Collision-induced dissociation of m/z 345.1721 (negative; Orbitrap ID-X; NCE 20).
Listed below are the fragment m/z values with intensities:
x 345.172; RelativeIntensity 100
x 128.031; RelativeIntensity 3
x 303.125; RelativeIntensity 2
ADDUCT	[M-H]-
FORMULA	C21H22N4O
NAME	2-(1H-INDOL-3-YL)-N-{[1-(PROPAN-2-YL)-1H-1,3-BENZODIAZOL-5-YL]METHYL}ACETAMIDE
SMILES	CC(C)n1cnc2cc(CNC(=O)Cc3c[nH]c4ccccc34)ccc21
